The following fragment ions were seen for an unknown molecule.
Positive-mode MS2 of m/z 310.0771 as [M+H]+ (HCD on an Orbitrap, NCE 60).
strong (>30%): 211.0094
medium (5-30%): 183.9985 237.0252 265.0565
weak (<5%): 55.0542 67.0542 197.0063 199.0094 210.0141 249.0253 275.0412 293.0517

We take [M+H]+, so the intact neutral weighs 310.0771 - 1.0073 = 309.0698 Da.
Formula: C14H16ClN3OS, -1.4 ppm, RDBE 8 (one of 31 candidates at 5 ppm).
Interpreting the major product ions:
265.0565 C13H14ClN2S+, loss of formamide (or NH3 + CO) (CH3NO)
237.0252 C11H10ClN2S+, loss of C3H7NO
211.0094 C9H8ClN2S+, loss of C5H9NO
183.9985 C8H7ClNS+, loss of C6H10N2O
67.0542 C5H7+, loss of C9H10ClN3OS
55.0542 C4H7+, loss of C10H10ClN3OS
Q: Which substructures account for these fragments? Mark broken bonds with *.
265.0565 *C1CCN(c2nc3c(C)cc(Cl)cc3s2)CC1
183.9985 *c1nc2c(C)cc(Cl)cc2s1
The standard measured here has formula C14H16ClN3OS and structure C1(C(N)=O)CCN(c2nc3c(C)cc(Cl)cc3s2)CC1.
